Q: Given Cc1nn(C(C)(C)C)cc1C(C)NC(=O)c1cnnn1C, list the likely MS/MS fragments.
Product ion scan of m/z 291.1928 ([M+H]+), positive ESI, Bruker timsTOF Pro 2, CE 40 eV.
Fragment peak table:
{82.0296, 4} / {83.0614, 5} [C4H7N2+] / {84.0567, 4} [C3H6N3+] / {107.0610, 2} [C6H7N2+] / {109.0767, 100} [C6H9N2+] / {127.0621, 13} [C4H7N4O+] /
{152.0826, 6} [C7H10N3O+] / {153.0793, 2} [C6H9N4O+]
